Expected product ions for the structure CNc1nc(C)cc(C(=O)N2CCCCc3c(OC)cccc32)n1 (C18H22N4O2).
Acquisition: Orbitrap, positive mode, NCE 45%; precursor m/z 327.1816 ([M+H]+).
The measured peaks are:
81.044   0.11, 95.060   0.79 (C5H7N2+), 122.071   1.00 (C6H8N3+), 254.117   0.83, 271.144   0.31
